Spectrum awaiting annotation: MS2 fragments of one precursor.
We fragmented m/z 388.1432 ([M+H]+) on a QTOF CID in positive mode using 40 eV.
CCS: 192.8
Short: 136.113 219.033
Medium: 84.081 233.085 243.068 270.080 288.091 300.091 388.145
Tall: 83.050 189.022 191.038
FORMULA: C20H22ClN3O3
SMILES: CC1(C)CN(C(=O)c2ccnc(-c3ccc(Cl)cc3)n2)CC2(CCOC2)O1
